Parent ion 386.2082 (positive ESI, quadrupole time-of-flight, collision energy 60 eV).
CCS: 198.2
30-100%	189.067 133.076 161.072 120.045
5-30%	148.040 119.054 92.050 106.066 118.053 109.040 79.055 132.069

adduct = [M+H]+
neutral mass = 385.2002
formula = C21H27N3O4
groups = carboxylic acid; amide; piperidine; furan; pyrazole
smiles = Cc1ccc(-c2nn(C)cc2C(=O)N2CCC3CC(CC(=O)O)CCC3C2)o1
name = 2-{2-[1-methyl-3-(5-methylfuran-2-yl)-1H-pyrazole-4-carbonyl]-decahydroisoquinolin-6-yl}acetic acid
